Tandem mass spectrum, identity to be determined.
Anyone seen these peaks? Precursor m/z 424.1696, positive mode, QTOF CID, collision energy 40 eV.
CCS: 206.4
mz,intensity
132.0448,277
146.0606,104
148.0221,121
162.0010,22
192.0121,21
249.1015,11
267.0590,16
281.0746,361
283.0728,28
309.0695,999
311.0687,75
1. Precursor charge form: [M+H]+
2. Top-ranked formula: C23H25N3O3S
3. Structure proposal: c1ccc2nc(SCC(=O)N3CC(C)OC(C)C3)n(-c3ccc(C)cc3)c(=O)c2c1
